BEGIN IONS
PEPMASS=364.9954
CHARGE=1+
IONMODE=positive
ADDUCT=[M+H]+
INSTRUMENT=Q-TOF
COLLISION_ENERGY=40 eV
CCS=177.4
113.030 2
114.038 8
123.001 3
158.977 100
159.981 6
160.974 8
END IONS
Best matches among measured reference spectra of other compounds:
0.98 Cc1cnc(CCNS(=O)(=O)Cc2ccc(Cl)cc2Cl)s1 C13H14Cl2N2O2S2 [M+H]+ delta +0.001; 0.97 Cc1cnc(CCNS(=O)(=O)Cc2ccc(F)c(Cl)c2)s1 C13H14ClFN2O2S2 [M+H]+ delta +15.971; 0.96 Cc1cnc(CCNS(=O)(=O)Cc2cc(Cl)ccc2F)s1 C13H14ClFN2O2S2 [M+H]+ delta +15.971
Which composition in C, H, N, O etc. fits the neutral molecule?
C13H14Cl2N2O2S2
What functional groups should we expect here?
sulfonamide, benzene ring, thiazole, aryl chloride
Molecular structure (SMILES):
Cc1cnc(CCNS(=O)(=O)Cc2cc(Cl)cc(Cl)c2)s1
